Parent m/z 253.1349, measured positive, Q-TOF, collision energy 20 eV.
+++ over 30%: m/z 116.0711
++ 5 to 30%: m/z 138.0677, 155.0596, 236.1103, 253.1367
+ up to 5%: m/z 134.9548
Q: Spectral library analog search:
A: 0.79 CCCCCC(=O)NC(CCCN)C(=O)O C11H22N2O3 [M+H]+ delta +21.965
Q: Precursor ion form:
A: [M+H]+
Q: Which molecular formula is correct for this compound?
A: C13H17FN2O2
Q: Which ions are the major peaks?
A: 236.1103 C13H15FNO2+; 116.0711 C5H10NO2+
Q: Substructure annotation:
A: amide, methoxy, secondary amine, benzene ring, piperazine, aryl fluoride
Q: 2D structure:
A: COCC(=O)N1CCNCC1c1cccc(F)c1
